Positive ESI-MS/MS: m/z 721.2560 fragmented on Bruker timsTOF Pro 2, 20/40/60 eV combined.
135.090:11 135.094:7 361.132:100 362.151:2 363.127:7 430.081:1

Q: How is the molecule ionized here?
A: [2M+H]+
Q: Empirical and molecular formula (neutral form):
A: C17H20N4O3S
Q: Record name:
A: N-({5H,6H,7H,8H-imidazo[1,2-a]pyridin-2-yl}methyl)-1-oxo-1,2,3,4-tetrahydroisoquinoline-7-sulfonamide
Q: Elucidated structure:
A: O=C1NCCc2ccc(S(=O)(=O)NCc3cn4c(n3)CCCC4)cc21
